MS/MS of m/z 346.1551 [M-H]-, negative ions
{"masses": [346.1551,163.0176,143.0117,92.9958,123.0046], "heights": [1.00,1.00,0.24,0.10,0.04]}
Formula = C16H21F4N3O
Rdbe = 6
Smiles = CC(CNC(=O)c1ccc(F)c(C(F)(F)F)c1)N1CCN(C)CC1
Instrument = Bruker timsTOF Pro 2
Collision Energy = 20/40/60 eV combined
Ccs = 181.6
